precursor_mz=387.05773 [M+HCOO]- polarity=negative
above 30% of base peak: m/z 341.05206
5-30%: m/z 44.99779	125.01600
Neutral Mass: 342.0594
Formula: C18H15ClN2OS
Fragments: 341.05206 C18H14ClN2OS-, 125.01600 C7H6Cl-
Neutral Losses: CH2O2 (formic acid from the adduct) to 341.05206
Smiles: Cc1nc(-c2cccc(NC(=O)Cc3ccc(Cl)cc3)c2)cs1
Instrument: Orbitrap ID-X
Collision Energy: NCE 20%
